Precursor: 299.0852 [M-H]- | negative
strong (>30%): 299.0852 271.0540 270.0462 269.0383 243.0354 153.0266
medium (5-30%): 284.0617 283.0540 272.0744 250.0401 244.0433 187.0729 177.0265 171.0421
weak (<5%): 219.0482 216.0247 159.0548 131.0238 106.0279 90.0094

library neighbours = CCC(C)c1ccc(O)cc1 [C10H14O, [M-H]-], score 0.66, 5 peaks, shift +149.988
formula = C14H10F2N6
class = Purines and purine derivatives
smiles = CCn1cnc2c(Nc3cc(F)cc(F)c3)nc(C#N)nc21
name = Cruzain-IN-1
instrument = Orbitrap ID-X
collision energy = NCE 45
